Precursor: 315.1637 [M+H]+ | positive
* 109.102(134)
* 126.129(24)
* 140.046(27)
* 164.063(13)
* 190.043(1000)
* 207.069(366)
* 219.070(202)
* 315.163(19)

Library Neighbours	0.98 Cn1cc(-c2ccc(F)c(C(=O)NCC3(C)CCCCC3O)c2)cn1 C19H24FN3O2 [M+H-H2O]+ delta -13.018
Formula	C14H20F2N4O2
Smiles	Cn1nc(NC(=O)NCC2(C3CC3)CCC2)cc1OC(F)F
Instrument	Bruker timsTOF Pro 2
Collision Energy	20 eV
Ccs	262.1
